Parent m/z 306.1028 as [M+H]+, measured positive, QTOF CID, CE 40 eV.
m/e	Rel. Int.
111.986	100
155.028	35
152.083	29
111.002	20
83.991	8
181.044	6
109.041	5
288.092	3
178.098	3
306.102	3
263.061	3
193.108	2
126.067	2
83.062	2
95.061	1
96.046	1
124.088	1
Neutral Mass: 305.0946
Precursor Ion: C13H16N5O2S+
Fragments: 155.028 C6H7N2OS+, 152.083 C7H10N3O+, 111.986 C4H2NOS+
Formula: C13H15N5O2S
Groups: amide; methoxy; piperazine; thiazole; pyrimidine
Smiles: COc1ccnc(N2CCN(C(=O)c3cscn3)CC2)n1
